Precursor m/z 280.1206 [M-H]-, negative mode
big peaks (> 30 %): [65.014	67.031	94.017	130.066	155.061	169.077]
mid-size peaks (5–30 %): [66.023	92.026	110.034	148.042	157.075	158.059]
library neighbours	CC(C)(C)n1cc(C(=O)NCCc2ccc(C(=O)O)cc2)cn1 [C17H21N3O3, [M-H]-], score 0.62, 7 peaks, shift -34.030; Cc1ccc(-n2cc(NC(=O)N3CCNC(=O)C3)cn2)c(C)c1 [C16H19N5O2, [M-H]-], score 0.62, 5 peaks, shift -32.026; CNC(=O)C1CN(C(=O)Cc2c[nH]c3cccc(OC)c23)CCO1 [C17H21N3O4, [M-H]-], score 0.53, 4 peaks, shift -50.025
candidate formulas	C7H17ClFN9 (-0.3 ppm), C15H15N5O (+0.8 ppm), C12H24FNOS2 (-1.6 ppm), C15H23NS2 (+2.4 ppm), C10H21FN3O3P (-9.2 ppm); 18 CHNOPSFCl formulas within 10 ppm
formula	C15H15N5O
fragments	169.077 C11H9N2-, 155.061 C10H7N2-, 67.031 C3H3N2-, 66.023 C3H2N2-, 65.014 C3HN2-
smiles	Cc1ccc(-n2cc(NC(=O)c3cc[nH]n3)cn2)c(C)c1
instrument	Bruker timsTOF Pro 2
collision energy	60 eV
ccs	174.4
